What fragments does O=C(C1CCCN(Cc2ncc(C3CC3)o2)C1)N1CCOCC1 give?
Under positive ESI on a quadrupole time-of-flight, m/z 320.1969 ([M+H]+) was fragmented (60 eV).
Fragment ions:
70.029:223 81.033:211 96.081:470 98.097:501 100.076:999 114.056:240 168.102:776 211.144:281
Ion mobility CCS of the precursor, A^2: 180.7
